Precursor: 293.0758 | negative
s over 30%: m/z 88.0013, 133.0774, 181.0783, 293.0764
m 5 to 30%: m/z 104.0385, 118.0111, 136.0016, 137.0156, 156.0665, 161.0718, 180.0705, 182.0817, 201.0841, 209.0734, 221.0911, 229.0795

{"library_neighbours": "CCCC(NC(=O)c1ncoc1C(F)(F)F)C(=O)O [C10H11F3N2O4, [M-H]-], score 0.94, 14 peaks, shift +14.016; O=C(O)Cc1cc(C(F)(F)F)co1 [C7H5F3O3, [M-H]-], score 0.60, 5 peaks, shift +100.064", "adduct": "[M-H]-", "candidate_formulas": "C12H17F2O4P (-0.6 ppm), C11H13F3N2O4 (+1.1 ppm), C9H10N8O4 (+2.0 ppm), C11H16F2N2O3S (-6.4 ppm), C10H16F5O2P (+7.7 ppm); 50 CHNOPSFCl formulas within 10 ppm", "formula": "C11H13F3N2O4", "fragments": "229.0795 C10H11F2N2O2-; 209.0734 C10H10FN2O2-; 156.0665 C7H10NO3-; 136.0016 C4HF3NO-; 133.0774 C8H9N2-", "groups": "carboxylic acid; amide; trifluoromethyl", "name": "2-{[5-(trifluoromethyl)-1,3-oxazol-4-yl]formamido}hexanoic acid", "smiles": "CCCCC(NC(=O)c1ncoc1C(F)(F)F)C(=O)O", "instrument": "Bruker timsTOF Pro 2", "collision_energy": "20/40/60 eV combined", "ccs": "165.4"}
